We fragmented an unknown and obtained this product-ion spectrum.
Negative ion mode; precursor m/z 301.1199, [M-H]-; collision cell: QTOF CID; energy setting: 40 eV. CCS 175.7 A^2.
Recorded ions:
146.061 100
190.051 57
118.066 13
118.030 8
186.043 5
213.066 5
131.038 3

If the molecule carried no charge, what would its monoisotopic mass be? 302.1267. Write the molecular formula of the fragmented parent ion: C16H17N2O4-. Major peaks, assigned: 213.066 C12H9N2O2-; 190.051 C10H8NO3-; 186.043 C10H6N2O2-; 146.061 C9H8NO-; 118.066 C8H8N-; 118.030 C7H4NO-. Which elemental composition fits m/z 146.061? C9H8NO-. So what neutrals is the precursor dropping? C4H8O2 (C4H8O2) to 213.066. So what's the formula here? C16H18N2O4. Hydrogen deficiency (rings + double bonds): 9. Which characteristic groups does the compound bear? carboxylic acid; amide; benzene ring. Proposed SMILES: CC(C)c1cc(C(=O)Nc2cccc(CCC(=O)O)c2)on1.
